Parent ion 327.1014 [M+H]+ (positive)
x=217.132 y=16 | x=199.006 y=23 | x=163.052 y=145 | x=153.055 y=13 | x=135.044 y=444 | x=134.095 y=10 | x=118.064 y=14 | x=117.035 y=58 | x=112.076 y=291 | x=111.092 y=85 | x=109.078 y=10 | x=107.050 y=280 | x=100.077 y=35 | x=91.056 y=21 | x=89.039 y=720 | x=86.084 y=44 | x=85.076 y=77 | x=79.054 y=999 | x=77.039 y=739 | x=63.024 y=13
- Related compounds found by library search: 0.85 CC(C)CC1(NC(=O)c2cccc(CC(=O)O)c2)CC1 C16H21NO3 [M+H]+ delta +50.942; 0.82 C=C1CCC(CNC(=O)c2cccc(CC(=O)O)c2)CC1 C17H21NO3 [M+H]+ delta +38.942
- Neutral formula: C14H18N2O5S
- Give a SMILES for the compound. CN1CCN(S(=O)(=O)c2ccc(CC(=O)O)cc2)CCC1=O
- MS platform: Bruker timsTOF Pro 2
- Energy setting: 60 eV
- CCS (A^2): 164.1
